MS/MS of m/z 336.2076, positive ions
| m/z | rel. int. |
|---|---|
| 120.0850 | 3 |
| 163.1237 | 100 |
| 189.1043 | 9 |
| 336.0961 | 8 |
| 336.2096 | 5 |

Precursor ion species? [M+H]+. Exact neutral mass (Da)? 335.1998. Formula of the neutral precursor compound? C21H25N3O. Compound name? 4-phenyl-N-[(1-phenylcyclopropyl)methyl]piperazine-1-carboxamide. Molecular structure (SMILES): N(CC1(c2ccccc2)CC1)C(=O)N1CCN(c2ccccc2)CC1. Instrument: Bruker timsTOF Pro 2. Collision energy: 20 eV. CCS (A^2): 188.1.
